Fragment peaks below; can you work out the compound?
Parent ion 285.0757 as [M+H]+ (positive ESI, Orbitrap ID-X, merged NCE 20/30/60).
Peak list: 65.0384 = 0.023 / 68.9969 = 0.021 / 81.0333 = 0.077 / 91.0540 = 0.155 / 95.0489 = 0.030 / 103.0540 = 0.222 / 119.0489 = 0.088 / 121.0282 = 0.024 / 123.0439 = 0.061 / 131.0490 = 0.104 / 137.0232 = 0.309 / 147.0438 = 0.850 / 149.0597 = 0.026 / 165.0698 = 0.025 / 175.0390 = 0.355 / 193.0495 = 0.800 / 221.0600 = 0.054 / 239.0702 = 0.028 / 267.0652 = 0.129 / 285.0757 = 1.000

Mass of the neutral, [M+H]+ basis: 285.0757 - 1.0073 = 284.0684 Da
Even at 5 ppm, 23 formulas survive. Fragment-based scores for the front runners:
C16H12O5 -0.2 ppm, 100%
C14H14F2O2S +0.6 ppm, 98%
C9H12N6O3S -2.6 ppm, 99%
Final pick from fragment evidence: C16H12O5, at -0.2 ppm, RDBE 11.
Working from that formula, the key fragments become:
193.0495 C10H9O4+, loss of C6H4O
175.0390 C10H7O3+, loss of C6H6O2
147.0438 C9H7O2+, loss of C7H6O3; coumaroyl acylium
137.0232 C7H5O3+, loss of C9H8O2
103.0540 C8H7+, loss of C8H6O5
Identified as Sappanone a (C16H12O5); SMILES: c1cc(C=C2COc3cc(O)ccc3C2=O)cc(O)c1O
NP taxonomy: Shikimates and Phenylpropanoids / Flavonoids
